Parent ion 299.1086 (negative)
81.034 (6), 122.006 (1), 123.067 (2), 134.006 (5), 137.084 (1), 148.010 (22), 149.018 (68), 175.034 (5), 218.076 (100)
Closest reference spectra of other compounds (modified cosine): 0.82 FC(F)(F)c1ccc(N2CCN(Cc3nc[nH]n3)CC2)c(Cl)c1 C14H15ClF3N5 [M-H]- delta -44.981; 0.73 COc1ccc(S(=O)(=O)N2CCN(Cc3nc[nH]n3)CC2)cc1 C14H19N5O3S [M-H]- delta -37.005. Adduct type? [M-H]-. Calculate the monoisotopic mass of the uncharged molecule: 300.1157. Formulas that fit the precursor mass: C14H16N6S (+0.5 ppm), C13H18ClFN4O (+1.9 ppm), C13H26ClFS2 (+3.4 ppm), C11H22FO6P (+6.9 ppm), C16H16F4O (+7.2 ppm); 41 CHNOPSFCl formulas within 10 ppm. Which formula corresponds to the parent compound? C14H16N6S. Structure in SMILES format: c1ccc2sc(N3CCN(Cc4nc[nH]n4)CC3)nc2c1. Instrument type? Bruker timsTOF Pro 2. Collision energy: 40 eV. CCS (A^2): 176.8.
